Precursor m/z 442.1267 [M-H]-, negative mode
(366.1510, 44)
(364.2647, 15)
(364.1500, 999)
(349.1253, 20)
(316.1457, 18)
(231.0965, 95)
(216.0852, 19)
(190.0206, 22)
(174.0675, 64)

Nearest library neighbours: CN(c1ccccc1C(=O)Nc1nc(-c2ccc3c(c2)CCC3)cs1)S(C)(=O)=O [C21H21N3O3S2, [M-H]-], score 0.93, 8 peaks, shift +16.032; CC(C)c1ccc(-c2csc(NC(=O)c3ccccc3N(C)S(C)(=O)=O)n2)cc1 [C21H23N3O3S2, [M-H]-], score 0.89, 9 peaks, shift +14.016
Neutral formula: C22H25N3O3S2
Identify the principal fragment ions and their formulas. 364.1500 C21H22N3OS-, 231.0965 C13H15N2S-
Resolved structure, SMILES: CCC(C)c1ccc(-c2csc(NC(=O)c3ccccc3N(C)S(C)(=O)=O)n2)cc1
Which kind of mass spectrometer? Bruker timsTOF Pro 2
Which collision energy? 40 eV
Collision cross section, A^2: 214.9
